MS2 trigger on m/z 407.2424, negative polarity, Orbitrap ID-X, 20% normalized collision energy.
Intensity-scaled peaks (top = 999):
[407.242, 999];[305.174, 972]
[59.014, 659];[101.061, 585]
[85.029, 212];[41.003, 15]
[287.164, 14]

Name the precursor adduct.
[M-H]-
Formula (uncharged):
C23H36O6
Precursor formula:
C23H35O6-
Peak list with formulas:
305.174 C18H25O4-, 101.061 C5H9O2-, 85.029 C4H5O2-, 59.014 C2H3O2-
Class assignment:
Hydroxy acids and derivatives / Medium-chain hydroxy acids and derivatives
Please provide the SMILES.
CCC(C)C(=O)OC1CCC=C2C=CC(C)C(CCC(O)CC(O)CC(=O)O)C21
Record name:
Mevinic acid
